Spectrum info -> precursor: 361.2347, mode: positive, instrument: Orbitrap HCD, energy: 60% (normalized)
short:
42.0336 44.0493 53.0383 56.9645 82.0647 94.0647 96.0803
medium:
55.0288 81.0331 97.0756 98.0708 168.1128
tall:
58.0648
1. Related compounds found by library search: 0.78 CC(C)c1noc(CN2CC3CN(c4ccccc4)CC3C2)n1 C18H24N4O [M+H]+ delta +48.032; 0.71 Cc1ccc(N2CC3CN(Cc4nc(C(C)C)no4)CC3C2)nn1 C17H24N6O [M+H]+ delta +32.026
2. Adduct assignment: [M+NH4]+
3. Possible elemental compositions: C18H25N5O2 (+0.1 ppm), C10H29N7O4S (+2.0 ppm), C13H28F3N5S (-2.6 ppm), C13H26ClN9 (+2.6 ppm), C15H31F2NO3S (+4.7 ppm); 15 CHNOPSFCl formulas within 5 ppm
4. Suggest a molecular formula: C18H25N5O2
5. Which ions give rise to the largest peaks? 97.0756 C5H9N2+; 96.0803 C6H10N+; 94.0647 C6H8N+; 81.0331 C5H5O+; 58.0648 C3H8N+
6. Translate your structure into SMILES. CC(C)(C)OC(=O)N1CCCN(c2cc(-c3ccncc3)[nH]n2)CC1
